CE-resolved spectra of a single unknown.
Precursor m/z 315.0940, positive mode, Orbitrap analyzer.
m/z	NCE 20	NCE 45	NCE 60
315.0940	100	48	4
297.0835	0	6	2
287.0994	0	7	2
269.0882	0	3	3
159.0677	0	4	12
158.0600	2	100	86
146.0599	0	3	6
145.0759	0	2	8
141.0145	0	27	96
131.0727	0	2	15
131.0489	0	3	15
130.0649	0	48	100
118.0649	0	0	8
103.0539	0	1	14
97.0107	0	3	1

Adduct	[M+H]+
Fragments	159.0677 C10H9NO+; 158.0600 C10H8NO+
Formula	C17H12F2N2O2
Smiles	O=C(NCc1ccc(-c2ccoc2)nc1)c1c(F)cccc1F
